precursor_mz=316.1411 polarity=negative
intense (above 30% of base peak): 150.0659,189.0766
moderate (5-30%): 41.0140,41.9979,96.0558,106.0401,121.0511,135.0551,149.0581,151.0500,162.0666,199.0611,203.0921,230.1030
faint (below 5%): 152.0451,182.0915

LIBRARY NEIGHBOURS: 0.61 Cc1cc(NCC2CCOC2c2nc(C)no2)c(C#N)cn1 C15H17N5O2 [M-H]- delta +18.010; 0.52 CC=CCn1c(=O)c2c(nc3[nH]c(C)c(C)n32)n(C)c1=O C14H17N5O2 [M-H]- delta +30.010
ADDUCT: [M-H]-
FORMULA: C15H19N5O3
PRECURSOR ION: C15H18N5O3-
NAME: 2-ethoxy-N-(3-methyl-1-(4-oxo-4,5,6,7-tetrahydro-3H-cyclopenta(d)pyrimidin-2-yl)-1H-pyrazol-5-yl)acetamide
SMILES: CCOCC(=O)Nc1cc(C)nn1-c1nc(=O)c2c([nH]1)CCC2
INSTRUMENT: Orbitrap ID-X
COLLISION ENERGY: NCE 60%
